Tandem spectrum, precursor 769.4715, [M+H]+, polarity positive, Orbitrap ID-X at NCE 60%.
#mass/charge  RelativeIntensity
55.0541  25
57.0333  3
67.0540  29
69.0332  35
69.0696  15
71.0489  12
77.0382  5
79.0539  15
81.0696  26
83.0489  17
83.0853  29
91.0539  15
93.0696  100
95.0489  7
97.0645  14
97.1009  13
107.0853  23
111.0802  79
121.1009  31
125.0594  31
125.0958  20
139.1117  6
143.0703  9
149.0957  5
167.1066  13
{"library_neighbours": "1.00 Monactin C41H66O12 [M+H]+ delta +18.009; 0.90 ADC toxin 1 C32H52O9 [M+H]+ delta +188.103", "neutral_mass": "768.4660", "formula": "C41H68O13", "rdbe": "8", "class": "Tetracarboxylic acids and derivatives", "groups": "carboxylic acid; ester; alcohol", "smiles": "CCC(O)CC1CCC(C(C)C(=O)OC(C)CC2CCC(C(C)C(=O)OC(C)CC3CCC(C(C)C(=O)OC(C)CC4CCC(C(C)C(=O)O)O4)O3)O2)O1"}
